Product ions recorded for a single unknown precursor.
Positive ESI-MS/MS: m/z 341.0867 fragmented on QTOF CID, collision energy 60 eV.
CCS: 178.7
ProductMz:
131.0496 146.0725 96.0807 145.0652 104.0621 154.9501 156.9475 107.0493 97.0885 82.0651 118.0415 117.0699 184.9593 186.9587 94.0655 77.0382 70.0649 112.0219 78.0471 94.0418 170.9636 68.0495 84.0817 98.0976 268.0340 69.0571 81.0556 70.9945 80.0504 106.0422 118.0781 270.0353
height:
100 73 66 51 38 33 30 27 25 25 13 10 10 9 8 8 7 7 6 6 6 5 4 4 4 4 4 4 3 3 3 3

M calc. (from [M+H]+): 341.0867 - 1.0073 = 340.0794 Da
Elemental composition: C15H21BrN2O2, +2.3 ppm, RDBE 6.
Reading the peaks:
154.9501 C6H4Br+, loss of C9H18N2O2
146.0725 C10H10O+, loss of C5H12BrN2O
145.0652 C10H9O+, loss of C5H13BrN2O
131.0496 C9H7O+, loss of C6H15BrN2O
107.0493 C7H7O+, loss of C8H15BrN2O
104.0621 C8H8+, loss of C7H14BrN2O2
97.0885 C6H11N+, loss of C9H11BrNO2
96.0807 C6H10N+, loss of C9H12BrNO2
82.0651 C5H8N+, loss of C10H14BrNO2
For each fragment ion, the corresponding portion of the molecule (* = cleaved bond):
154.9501 *c1cccc(Br)c1
97.0885 *CN1CCC(*)CC1
96.0807 *CN1CCC(*)CC1
82.0651 *C1CCN(*)CC1
Correct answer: CN(C)C(=O)CN1CCC(Oc2cccc(Br)c2)CC1 with formula C15H21BrN2O2
